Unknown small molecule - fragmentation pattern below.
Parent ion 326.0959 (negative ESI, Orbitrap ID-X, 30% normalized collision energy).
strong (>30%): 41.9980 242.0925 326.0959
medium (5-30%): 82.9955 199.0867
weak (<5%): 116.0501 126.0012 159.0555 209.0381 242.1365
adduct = [M-H]-
formula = C17H17N3O2S
smiles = C(CNC(=O)c1cc2ccccc2[nH]1)CNC(=O)c1cccs1
